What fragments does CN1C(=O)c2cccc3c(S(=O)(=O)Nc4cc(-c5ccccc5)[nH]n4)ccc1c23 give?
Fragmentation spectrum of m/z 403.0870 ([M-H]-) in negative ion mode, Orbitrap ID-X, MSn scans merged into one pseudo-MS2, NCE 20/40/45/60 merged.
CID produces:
# Intense (> 30 %)
403.087 [C21H15N4O3S-] / 200.072 / 198.056 / 183.033 / 182.061 [C12H8NO-] / 181.053 [C12H7NO-] / 156.082 [C11H10N-]
# Moderate (5–30 %)
246.023 [C12H8NO3S-] / 153.058 / 140.051 [C10H6N-]
# Faint (≤ 5 %)
154.066 [C11H8N-]
